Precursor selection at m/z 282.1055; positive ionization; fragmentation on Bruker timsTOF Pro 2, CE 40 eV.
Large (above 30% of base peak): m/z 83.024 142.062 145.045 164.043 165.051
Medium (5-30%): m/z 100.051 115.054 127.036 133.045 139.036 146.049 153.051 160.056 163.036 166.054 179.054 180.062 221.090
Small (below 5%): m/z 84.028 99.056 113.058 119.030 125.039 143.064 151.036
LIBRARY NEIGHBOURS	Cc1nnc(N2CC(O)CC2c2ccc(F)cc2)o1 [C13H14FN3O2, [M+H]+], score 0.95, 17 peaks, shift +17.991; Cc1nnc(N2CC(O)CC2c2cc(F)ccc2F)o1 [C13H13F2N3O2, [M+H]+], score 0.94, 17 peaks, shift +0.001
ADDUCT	[M+H]+
FORMULA	C13H13F2N3O2
SMILES	Cc1nnc(N2CC(O)CC2c2ccc(F)c(F)c2)o1
